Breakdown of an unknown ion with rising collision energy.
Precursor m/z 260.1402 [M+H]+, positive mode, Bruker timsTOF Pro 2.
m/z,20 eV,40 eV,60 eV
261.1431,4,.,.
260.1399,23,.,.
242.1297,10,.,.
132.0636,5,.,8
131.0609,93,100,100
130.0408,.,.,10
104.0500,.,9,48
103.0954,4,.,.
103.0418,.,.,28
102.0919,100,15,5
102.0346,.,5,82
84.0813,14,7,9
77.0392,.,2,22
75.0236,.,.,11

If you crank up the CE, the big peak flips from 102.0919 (C5H12NO+) to 131.0609 (C8H7N2+).
FORMULA	C14H17N3O2
SMILES	N#Cc1ccc(NCC(=O)N2CCCC2CO)cc1
